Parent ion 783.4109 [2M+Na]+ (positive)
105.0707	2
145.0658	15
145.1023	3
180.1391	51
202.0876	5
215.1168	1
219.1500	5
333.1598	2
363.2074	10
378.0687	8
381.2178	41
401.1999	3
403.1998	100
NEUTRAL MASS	380.2100
FORMULA	C23H28N2O3
FRAGMENTS	403.1998 C23H28N2NaO3+, 363.2074 C23H27N2O2+, 219.1500 C13H19N2O+, 202.0876 C12H12NO2+, 180.1391 C11H18NO+, 145.0658 C10H9O+
GROUPS	amide, alcohol, benzene ring
SMILES	C1CCc2ccc(C(=O)NCC(=O)NCC(CO)Cc3ccc(C)cc3)cc21
NAME	2-[(2,3-dihydro-1H-inden-5-yl)formamido]-N-{3-hydroxy-2-[(4-methylphenyl)methyl]propyl}acetamide
INSTRUMENT	Bruker timsTOF Pro 2
COLLISION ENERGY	20/40/60 eV combined
CCS	284.5
